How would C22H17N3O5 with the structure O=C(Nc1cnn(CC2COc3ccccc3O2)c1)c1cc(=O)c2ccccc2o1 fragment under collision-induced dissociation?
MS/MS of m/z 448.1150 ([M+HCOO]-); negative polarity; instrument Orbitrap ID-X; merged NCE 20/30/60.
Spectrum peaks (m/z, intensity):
strong (>30%): 108.0198 [C4H2N3O-] 145.0286 [C9H5O2-] 402.1084 [C22H16N3O5-]
medium (5-30%): 101.0390 [C8H5-] 109.0287 [C6H5O2-]
